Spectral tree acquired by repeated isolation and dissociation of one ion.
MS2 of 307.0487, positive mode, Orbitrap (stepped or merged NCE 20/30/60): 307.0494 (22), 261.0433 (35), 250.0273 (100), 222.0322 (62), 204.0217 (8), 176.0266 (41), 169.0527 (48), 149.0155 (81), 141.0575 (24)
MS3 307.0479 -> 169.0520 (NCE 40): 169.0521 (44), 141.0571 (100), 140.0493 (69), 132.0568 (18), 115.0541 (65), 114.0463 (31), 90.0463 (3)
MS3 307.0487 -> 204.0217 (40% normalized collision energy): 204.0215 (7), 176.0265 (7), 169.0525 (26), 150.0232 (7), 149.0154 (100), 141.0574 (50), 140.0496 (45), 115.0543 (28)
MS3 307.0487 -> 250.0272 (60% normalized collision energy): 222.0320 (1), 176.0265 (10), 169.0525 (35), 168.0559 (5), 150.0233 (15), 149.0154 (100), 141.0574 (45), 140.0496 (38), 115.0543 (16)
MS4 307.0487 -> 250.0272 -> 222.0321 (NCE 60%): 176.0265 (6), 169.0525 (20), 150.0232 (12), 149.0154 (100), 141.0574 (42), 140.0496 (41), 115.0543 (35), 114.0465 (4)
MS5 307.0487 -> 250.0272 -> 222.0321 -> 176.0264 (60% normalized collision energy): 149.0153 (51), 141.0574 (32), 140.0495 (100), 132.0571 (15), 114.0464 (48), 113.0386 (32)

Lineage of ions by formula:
C14H12ClN2O4+ -(C3H5NO3)-> C11H7ClNO+
C14H12ClN2O4+ -(C2H3NO)-> C12H9ClNO3+ -(CO)-> C11H9ClNO2+ -(CH2O2)-> C10H7ClN+
{"adduct": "[M+H]+", "formula": "C14H11ClN2O4", "class": "Amino acids, peptides, and analogues", "smiles": "c1(Cl)cccc(-c2cnc(C(=O)NCC(=O)O)c(O)c2)c1", "name": "Vadadustat"}
